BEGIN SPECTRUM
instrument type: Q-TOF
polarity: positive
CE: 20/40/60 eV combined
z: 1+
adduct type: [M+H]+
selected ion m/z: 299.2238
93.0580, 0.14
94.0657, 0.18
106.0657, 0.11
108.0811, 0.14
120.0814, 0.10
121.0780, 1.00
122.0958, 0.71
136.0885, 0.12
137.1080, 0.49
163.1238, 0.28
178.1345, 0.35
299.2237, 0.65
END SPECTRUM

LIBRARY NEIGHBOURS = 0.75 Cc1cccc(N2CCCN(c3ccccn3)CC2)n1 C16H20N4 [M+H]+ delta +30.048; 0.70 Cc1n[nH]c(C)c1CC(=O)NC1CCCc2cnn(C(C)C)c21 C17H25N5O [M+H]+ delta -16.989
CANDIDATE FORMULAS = C18H26N4 (+2.6 ppm), C8H24F2N10 (+3.9 ppm), C12H28F2N4O2 (-5.1 ppm), C17H30O4 (+7.1 ppm), C15H30N4S (-8.7 ppm); 7 CHNOPSFCl formulas within 10 ppm
FORMULA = C18H26N4
SMILES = CCc1ccc(CNC2CCCc3cnn(C(C)C)c32)cn1
